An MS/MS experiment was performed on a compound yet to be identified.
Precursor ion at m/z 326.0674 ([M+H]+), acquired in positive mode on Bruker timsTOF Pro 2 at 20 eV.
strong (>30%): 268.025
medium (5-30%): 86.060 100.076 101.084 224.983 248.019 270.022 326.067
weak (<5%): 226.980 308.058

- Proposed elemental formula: C12H14F3NO4S
- What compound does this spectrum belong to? 3-methyl-4-[2-(trifluoromethoxy)benzenesulfonyl]morpholine
- 2D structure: CC1COCCN1S(=O)(=O)c1ccccc1OC(F)(F)F
